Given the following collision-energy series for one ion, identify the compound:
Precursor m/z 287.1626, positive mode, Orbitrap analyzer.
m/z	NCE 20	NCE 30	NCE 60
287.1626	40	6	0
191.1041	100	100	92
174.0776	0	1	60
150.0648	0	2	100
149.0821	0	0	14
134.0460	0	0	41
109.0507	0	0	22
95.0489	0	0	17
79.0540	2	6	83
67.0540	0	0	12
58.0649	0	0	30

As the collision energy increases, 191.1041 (C8H11N6+) gives way to 150.0648 (C5H6N6+) as the dominant ion.
Q: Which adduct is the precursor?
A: [M+H]+
Q: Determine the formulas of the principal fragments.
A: 191.1041 C8H11N6+, 174.0776 C8H8N5+, 150.0648 C5H6N6+, 134.0460 C5H4N5+, 95.0489 C6H7O+, 79.0540 C6H7+, 67.0540 C5H7+, 58.0649 C3H8N+
Q: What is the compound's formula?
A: C14H18N6O
Q: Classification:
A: Nucleoside and nucleotide analogues / Cyclopentyl nucleosides
Q: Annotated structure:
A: Nc1nc(NC2CC2)c2ncn(C3C=CC(CO)C3)c2n1
Q: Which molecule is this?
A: abacavir
